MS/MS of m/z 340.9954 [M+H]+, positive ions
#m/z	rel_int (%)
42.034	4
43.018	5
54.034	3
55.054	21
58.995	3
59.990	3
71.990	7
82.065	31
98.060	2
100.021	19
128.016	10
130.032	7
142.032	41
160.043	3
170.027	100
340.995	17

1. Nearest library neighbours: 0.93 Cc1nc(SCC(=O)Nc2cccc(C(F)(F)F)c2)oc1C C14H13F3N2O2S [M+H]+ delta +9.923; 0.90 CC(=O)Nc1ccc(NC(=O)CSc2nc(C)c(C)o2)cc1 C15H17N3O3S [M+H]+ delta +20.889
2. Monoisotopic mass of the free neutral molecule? 339.9881
3. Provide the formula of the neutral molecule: C13H13BrN2O2S
4. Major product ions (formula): 170.027 C7H8NO2S+; 142.032 C6H8NOS+; 128.016 C5H6NOS+; 100.021 C4H6NS+; 71.990 C2H2NS+
5. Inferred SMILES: Cc1nc(SCC(=O)Nc2ccccc2Br)oc1C
6. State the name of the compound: N-(2-bromophenyl)-2-[(4,5-dimethyl-1,3-oxazol-2-yl)sulfanyl]acetamide
7. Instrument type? Orbitrap ID-X, MSn scans merged into one pseudo-MS2
8. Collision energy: stepped or merged NCE 20/30/40/60
